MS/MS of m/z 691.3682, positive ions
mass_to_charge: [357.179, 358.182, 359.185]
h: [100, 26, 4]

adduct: [2M+Na]+
neutral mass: 334.1893
formula: C18H26N2O4
precursor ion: C36H52N4NaO8+
fragments: 357.179 C18H26N2NaO4+
instrument: Bruker timsTOF Pro 2
collision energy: 20/40/60 eV combined
ccs: 256.7
